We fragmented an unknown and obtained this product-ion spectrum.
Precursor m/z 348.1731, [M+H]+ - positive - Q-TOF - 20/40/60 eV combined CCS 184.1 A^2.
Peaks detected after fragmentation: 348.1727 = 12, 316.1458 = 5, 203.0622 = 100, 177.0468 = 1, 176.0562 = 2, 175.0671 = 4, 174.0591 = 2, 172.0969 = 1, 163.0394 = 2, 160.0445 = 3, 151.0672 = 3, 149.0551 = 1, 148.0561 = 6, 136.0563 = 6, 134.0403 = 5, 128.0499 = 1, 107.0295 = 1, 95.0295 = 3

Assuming [M+H]+, subtracting the adduct gives 348.1731 - 1.0073 = 347.1658 Da for the neutral.
Searched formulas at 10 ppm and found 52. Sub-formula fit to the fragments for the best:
C20H26ClNO2 +1.8 ppm, 75%
C19H26NO3P +2.3 ppm, 84%
C9H24F2N7O3P +3.4 ppm, 78%
C18H22FN3O3 +3.8 ppm, 98%
The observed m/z 95.0295 matches C6H4F+, which is contained in C18H22FN3O3 and absent from C19H26NO3P.
Top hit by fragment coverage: C18H22FN3O3 [+3.8 ppm, RDBE 9]
Breaking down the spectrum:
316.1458 C17H19FN3O2+, loss of methanol (CH4O)
203.0622 C11H8FN2O+, loss of C7H15NO2
175.0671 C10H8FN2+, loss of C8H15NO3
95.0295 C6H4F+, loss of C12H19N3O3
Candidate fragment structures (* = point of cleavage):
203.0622 *C(=O)c1cnn(-c2ccc(F)cc2)c1C
175.0671 *c1cnn(-c2ccc(F)cc2)c1C
95.0295 *c1ccc(F)cc1
Assigned: 1-(4-fluorophenyl)-4-[(2S,4S)-4-methoxy-2-(methoxymethyl)pyrrolidine-1-carbonyl]-5-methyl-1H-pyrazole / C18H22FN3O3 / c1(C)c(C(=O)N2CC(OC)CC2COC)cnn1-c1ccc(F)cc1
